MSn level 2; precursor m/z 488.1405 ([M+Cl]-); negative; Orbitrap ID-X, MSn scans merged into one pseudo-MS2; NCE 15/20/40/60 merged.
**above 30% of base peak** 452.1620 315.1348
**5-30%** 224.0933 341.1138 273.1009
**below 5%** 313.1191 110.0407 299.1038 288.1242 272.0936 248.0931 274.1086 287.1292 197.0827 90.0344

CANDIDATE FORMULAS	C25H20FN7O (-0.5 ppm), C21H29Cl2N5O2 (+2.8 ppm), C17H34Cl2FNO7 (+3.2 ppm); 108 CHNOPSFCl formulas within 5 ppm
FORMULA	C25H20FN7O
FRAGMENTS	452.1620 C25H19FN7O-, 315.1348 C18H15N6-, 299.1038 C17H11N6-, 288.1242 C17H14N5-, 224.0933 C12H10N5-, 110.0407 C6H5FN-
SMILES	O=C(Nc1cccc(F)c1)Nc1cccc(Nc2ncnc3cc(-c4cnn(C)c4)ccc23)c1
NAME	SP-96
